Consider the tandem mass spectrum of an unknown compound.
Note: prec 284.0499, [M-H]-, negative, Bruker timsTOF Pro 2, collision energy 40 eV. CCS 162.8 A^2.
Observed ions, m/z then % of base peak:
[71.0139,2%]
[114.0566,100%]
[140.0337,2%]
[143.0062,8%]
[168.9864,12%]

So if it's [M-H]-, the molecule itself is 284.0499 + 1.0073 = 285.0572 Da.
Accurate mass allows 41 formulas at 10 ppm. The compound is C13H13ClFNO3 (+1.3 ppm, 7 rings plus double bonds).
Explaining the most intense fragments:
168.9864 C8H3ClFO-, loss of C5H9NO2
143.0062 C7H5ClF-, loss of C6H7NO3
114.0566 C5H8NO2-, loss of C8H4ClFO
Fragments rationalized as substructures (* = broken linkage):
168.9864 *C(=O)Cc1ccc(F)cc1Cl
143.0062 *Cc1ccc(F)cc1Cl
114.0566 *NC1CC(C(=O)O)C1
Spectrum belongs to (1s,3s)-3-[2-(2-chloro-4-fluorophenyl)acetamido]cyclobutane-1-carboxylic acid (C13H13ClFNO3); structure given as O=C(Cc1ccc(F)cc1Cl)NC1CC(C(=O)O)C1.
